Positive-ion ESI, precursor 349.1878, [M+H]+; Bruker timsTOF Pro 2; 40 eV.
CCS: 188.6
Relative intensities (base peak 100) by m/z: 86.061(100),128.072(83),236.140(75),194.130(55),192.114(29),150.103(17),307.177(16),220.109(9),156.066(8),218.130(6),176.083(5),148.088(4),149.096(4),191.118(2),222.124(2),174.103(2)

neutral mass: 348.1798
precursor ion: C17H25N4O4+
fragments: 307.177 C15H23N4O3+, 236.140 C12H18N3O2+, 220.109 C11H14N3O2+, 194.130 C10H16N3O+, 192.114 C10H14N3O+, 150.103 C8H12N3+, 128.072 C6H10NO2+, 86.061 C4H8NO+
neutral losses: C2H2O (ketene) to 307.177
formula: C17H24N4O4
rdbe: 8
groups: amide; aniline nitrogen; pyridine; morpholine
smiles: C1CN(c2ccc(NC(=O)C3COCCN3C(C)=O)c(C)n2)CCO1
name: 4-acetyl-N-[2-methyl-6-(morpholin-4-yl)pyridin-3-yl]morpholine-3-carboxamide
